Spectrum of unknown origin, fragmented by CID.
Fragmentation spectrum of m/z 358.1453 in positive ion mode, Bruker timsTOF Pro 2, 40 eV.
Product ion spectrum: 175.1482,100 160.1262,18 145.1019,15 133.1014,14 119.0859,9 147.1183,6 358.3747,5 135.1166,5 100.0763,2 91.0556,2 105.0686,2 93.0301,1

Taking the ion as [M+Na]+, the neutral mass is 358.1453 - 22.9892 = 335.1561 Da.
Accurate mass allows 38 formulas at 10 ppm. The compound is C18H25NO3S (+1.7 ppm, 7 rings plus double bonds).
Major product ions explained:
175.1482 C13H19+, loss of C5H6NNaO3S
160.1262 C12H16+, loss of C6H9NNaO3S
147.1183 C11H15+, loss of C7H10NNaO3S
145.1019 C11H13+, loss of C7H12NNaO3S
119.0859 C9H11+, loss of C9H14NNaO3S
Substructures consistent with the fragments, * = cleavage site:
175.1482 *Cc1c(C)cc(C(C)(C)C)cc1C
160.1262 *c1c(C)cc(C(C)(C)C)cc1C
119.0859 *Cc1c(C)cc(*)cc1C
Output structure Cc1cc(CS(=O)(=O)Cc2c(C)cc(C(C)(C)C)cc2C)no1, formula C18H25NO3S.
